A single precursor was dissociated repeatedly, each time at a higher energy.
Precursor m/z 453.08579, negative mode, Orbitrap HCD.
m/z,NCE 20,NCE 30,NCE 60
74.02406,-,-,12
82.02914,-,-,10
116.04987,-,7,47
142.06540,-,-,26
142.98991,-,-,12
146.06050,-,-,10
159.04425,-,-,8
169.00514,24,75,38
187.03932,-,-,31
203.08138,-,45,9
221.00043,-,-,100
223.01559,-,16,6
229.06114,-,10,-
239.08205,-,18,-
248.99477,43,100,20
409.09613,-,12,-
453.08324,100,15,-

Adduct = [M-H]-
Formula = C23H19ClN2O6
Smiles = Cc1c(CC(=O)NC(Cc2c[nH]c3ccccc23)C(=O)O)c(=O)oc2cc(O)c(Cl)cc12
